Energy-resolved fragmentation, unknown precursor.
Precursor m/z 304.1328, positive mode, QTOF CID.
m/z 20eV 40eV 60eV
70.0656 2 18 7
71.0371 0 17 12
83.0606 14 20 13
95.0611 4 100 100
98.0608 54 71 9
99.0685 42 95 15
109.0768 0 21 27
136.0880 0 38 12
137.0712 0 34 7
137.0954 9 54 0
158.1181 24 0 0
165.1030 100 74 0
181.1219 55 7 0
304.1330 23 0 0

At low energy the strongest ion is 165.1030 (C9H13N2O+), but at high energy 95.0611 (C5H7N2+) outgrows it.
Which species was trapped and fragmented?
[M+H]+
Annotate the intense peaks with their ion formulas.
165.1030 C9H13N2O+, 137.0712 C7H9N2O+, 136.0880 C7H10N3+, 109.0768 C6H9N2+, 99.0685 C5H9NO+, 98.0608 C5H8NO+, 95.0611 C5H7N2+, 83.0606 C4H7N2+
What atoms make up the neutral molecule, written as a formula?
C12H21N3O4S
Predicted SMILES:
O=S(=O)(CCOC)NC1CCCOC1c1cnn(C)c1
